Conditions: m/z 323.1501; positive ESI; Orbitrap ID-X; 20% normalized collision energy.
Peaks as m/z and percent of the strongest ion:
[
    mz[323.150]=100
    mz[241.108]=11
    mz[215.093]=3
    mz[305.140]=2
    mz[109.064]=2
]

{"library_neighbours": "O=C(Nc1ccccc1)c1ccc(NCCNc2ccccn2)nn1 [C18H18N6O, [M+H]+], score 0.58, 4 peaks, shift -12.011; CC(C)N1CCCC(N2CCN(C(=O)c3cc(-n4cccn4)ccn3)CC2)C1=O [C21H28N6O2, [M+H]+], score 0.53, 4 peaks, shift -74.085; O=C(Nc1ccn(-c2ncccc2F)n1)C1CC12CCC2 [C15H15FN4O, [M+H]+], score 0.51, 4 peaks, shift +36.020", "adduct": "[M+H]+", "candidate_formulas": "C14H23FO7 (+0.1 ppm), C18H18N4O2 (-0.5 ppm), C10H22N6O4S (+1.6 ppm), C12H23ClF4N2O (-2.1 ppm), C11H18N10S (-2.6 ppm); 21 CHNOPSFCl formulas within 5 ppm", "formula": "C18H18N4O2", "precursor_ion": "C18H19N4O2+", "smiles": "CC(Cc1ccco1)N1CC(O)=C(c2nc3ccccc3[nH]2)C1=N"}
